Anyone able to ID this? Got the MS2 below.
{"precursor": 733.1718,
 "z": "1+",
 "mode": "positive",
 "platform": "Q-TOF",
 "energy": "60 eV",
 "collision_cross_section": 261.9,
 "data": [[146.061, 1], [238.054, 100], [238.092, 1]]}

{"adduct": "[2M+H]+", "formula": "C15H18N4O3S2", "smiles": "O=S1(=O)CCCN1c1ccc(C(=O)Nc2nnc(CC)s2)c(C)c1"}
